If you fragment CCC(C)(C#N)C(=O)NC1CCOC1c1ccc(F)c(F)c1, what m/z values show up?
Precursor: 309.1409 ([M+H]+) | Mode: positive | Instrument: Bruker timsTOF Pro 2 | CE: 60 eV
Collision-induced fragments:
**intense (over 30%)** 127.036
**moderate (5 to 30%)** 115.054 125.041 133.045 141.017 145.045 151.037 190.050
**faint (up to 5%)** 142.018 155.054 164.042 221.085
CCS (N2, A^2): 171.8
